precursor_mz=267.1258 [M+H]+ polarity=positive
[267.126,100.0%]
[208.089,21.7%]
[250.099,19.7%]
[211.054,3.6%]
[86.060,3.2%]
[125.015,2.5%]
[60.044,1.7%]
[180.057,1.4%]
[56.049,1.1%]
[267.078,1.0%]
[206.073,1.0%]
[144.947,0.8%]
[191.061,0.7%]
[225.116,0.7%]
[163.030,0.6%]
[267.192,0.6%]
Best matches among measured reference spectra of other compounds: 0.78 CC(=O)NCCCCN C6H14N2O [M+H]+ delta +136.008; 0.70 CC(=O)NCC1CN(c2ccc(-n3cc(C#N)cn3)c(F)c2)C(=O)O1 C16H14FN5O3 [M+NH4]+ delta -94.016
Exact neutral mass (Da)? 266.1186
Write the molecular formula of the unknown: C14H19ClN2O
Main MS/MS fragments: 250.099 C14H17ClNO+; 208.089 C12H15ClN+; 86.060 C4H8NO+
Report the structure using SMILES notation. CC(=O)NC1CCNC(Cc2ccc(Cl)cc2)C1
Instrument: Orbitrap ID-X
Collision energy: NCE 20
